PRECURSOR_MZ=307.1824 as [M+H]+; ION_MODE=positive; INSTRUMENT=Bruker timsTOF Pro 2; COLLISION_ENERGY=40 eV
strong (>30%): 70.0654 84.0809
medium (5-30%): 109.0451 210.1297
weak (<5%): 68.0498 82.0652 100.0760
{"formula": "C17H23FN2O2", "smiles": "O=C(C1CCCN1)N1CCC(OCc2ccccc2F)CC1"}
